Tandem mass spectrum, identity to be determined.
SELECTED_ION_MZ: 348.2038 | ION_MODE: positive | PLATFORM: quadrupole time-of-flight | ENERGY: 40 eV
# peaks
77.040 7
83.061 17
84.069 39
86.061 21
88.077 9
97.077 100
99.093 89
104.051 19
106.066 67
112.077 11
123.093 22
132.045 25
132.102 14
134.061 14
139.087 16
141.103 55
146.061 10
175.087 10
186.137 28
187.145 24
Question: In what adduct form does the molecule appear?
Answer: [M+H]+
Question: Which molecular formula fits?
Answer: C17H25N5O3
Question: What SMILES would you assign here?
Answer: CCOCC(O)CN1CCN(C(=O)Cn2nnc3ccccc32)CC1
